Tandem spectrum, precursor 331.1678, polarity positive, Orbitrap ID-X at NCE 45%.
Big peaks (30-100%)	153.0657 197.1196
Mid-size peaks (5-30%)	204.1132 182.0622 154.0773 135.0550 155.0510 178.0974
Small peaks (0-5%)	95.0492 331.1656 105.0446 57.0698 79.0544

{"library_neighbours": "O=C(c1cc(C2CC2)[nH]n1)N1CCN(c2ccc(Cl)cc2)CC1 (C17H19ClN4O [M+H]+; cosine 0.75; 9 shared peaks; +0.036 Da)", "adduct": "[M+H]+", "candidate_formulas": "C16H19FN6O (+0.3 ppm), C9H27N6O3PS (+0.7 ppm), C13H28FO6P (-0.7 ppm), C12H24F2N2O6 (+0.8 ppm); 26 CHNOPSFCl formulas within 5 ppm", "formula": "C16H19FN6O", "groups": "amide, piperazine, pyrazole, pyrimidine, aryl fluoride", "smiles": "n1[nH]c(C2CC2)cc1C(=O)N1CCN(c2ncnc(C)c2F)CC1"}
